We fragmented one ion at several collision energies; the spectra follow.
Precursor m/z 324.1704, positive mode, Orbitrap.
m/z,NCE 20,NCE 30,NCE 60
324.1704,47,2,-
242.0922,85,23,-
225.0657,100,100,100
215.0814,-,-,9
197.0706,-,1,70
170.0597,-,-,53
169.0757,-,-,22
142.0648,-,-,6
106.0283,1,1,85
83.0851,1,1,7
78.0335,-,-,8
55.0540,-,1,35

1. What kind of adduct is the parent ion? [M+H]+
2. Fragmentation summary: 242.0922 C13H12N3O2+; 225.0657 C13H9N2O2+; 197.0706 C12H9N2O+; 170.0597 C11H8NO+; 169.0757 C11H9N2+; 106.0283 C6H4NO+; 55.0540 C4H7+
3. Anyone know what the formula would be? C19H21N3O2
4. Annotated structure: O=C(Nc1cccc(C(=O)NC2CCCCC2)c1)c1cccnc1
